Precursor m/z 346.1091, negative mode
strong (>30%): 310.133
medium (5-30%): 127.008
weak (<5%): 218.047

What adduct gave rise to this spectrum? [M+Cl]-. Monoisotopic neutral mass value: 311.1401. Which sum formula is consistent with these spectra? C15H22ClN3O2. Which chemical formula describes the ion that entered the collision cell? C15H22Cl2N3O2-. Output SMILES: C1(CCNC(=O)Nc2cncc(Cl)c2)CCC(OC)CC1. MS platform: Bruker timsTOF Pro 2. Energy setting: 20 eV. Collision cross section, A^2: 257.8.
